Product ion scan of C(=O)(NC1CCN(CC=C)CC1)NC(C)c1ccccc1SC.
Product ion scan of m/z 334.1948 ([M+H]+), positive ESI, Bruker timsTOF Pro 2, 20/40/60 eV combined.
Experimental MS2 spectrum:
mz,intensity
70.0656,2
82.0658,6
91.0548,4
96.0813,6
103.0547,3
104.0624,3
122.0971,4
124.1125,54
125.0715,13
127.0867,2
135.0267,20
136.0345,71
141.1392,22
151.0579,48
167.1183,100
184.1444,2
334.1953,70
CCS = 180.2
